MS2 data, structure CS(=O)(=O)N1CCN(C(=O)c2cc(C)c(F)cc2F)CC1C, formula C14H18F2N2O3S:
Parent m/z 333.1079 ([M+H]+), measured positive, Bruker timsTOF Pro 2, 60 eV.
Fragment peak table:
m/z|intensità|assegnazione
127.036|100|C7H5F2+
155.031|74|C8H5F2O+
101.020|17|
107.030|13|C7H4F+
77.039|3|C6H5+
Ion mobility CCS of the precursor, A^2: 166.7
